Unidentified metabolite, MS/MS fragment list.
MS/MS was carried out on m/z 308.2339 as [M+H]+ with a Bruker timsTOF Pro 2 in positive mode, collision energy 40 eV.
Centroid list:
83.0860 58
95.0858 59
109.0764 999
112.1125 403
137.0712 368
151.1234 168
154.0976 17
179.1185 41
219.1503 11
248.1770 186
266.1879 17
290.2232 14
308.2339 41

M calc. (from [M+H]+): 308.2339 - 1.0073 = 307.2266 Da
Only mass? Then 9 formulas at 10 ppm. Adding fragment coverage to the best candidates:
C17H29N3O2 +2.1 ppm, 100%
C12H30ClN7 +4.9 ppm, 30%
C10H26FN9O +7.1 ppm, 31%
We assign C17H29N3O2, which fits the MS/MS peaks best (+2.1 ppm; RDBE = 5).
Can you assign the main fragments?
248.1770 C14H22N3O+, loss of C3H8O
179.1185 C10H15N2O+, loss of C7H15NO
151.1234 C9H15N2+, loss of C8H15NO2
137.0712 C7H9N2O+, loss of C10H21NO
112.1125 C7H14N+, loss of C10H16N2O2
109.0764 C6H9N2+, loss of C11H21NO2
95.0858 C7H11+, loss of C10H19N3O2
83.0860 C6H11+, loss of C11H19N3O2
Product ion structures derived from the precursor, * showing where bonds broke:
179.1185 *C(=O)Cc1c(C)nn(C(C)C)c1C
151.1234 *Cc1c(C)nn(C(C)C)c1C
137.0712 *C(=O)Cc1c(C)nn(*)c1C
112.1125 *N1CCCC(*)(C)CC1
Everything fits Cc1nn(C(C)C)c(C)c1CC(=O)N1CCCC(C)(O)CC1, a C17H29N3O2 molecule.
